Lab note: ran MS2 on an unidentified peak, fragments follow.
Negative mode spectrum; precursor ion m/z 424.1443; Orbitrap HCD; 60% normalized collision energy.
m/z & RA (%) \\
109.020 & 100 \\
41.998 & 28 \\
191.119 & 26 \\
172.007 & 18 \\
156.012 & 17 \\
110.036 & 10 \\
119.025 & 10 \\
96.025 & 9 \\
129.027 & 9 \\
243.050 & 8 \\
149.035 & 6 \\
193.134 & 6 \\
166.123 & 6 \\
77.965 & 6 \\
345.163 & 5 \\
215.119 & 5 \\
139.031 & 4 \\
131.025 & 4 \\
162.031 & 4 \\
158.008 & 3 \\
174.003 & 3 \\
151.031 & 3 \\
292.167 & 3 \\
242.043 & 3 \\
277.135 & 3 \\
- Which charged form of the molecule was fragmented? [M+Cl]-
- MONOISOTOPIC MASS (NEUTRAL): 389.1762
- Deduce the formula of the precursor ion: C17H25ClF2N3O5-
- What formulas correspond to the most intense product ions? 119.025 C6H3N2O-, 110.036 C4H4N3O-, 41.998 CNO-
- What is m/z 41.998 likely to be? CNO-
- Loss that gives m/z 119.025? C11H22ClF2NO4
- Which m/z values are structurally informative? 41.998 = cyanate
- Deduce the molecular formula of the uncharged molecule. C17H25F2N3O5
- Ring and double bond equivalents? 6
- Structural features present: amide; alcohol; pyrimidine
- Resolved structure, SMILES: CCCC(CCC)C(=O)Nc1ccn(C2OC(CO)C(O)C2(F)F)c(=O)n1
